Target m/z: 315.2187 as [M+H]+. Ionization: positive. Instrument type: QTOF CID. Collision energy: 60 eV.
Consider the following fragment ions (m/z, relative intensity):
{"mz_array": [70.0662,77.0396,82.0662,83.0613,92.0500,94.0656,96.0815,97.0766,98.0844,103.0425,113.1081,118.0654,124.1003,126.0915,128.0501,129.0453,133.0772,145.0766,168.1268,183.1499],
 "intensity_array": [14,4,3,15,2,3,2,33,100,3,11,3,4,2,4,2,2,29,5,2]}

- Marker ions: 77.0396 = phenyl
- Which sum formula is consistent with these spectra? C18H26N4O
- Propose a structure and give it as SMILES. Cn1c(CN2CCN(CC3CCCO3)CC2)nc2ccccc21
